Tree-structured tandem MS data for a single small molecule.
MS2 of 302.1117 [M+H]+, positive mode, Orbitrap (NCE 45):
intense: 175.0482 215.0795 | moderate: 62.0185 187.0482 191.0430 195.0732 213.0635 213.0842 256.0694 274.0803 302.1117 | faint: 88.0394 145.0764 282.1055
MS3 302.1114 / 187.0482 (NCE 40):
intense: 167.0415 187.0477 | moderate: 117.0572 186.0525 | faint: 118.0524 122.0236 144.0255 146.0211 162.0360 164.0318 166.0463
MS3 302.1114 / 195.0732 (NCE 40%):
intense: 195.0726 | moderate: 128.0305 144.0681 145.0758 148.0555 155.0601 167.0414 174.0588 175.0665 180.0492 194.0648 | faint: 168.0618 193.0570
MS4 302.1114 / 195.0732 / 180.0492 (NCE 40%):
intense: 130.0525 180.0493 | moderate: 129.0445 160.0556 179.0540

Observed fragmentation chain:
C13H15F3N3O2+, minus C5H9NO2 gives C8H6F3N2+
C13H15F3N3O2+, minus C3H6FNO2 gives C10H9F2N2+, minus CH3 gives C9H6F2N2+
1. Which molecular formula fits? C13H14F3N3O2
2. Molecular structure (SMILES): c1ccc(N2CCC(N3CCOC3=O)C2)nc1C(F)(F)F
